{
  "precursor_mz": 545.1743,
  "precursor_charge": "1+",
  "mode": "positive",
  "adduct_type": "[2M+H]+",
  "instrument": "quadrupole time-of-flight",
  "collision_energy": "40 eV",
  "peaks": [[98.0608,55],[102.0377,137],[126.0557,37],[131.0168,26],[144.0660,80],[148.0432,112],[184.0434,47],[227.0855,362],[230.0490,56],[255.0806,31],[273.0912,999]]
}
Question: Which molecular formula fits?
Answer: C11H16N2O4S
Question: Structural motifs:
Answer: carboxylic acid; amide; lactam; thioether
Question: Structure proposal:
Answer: C1C(=O)N(C)CC1C(=O)NC1(C(=O)O)CCSC1
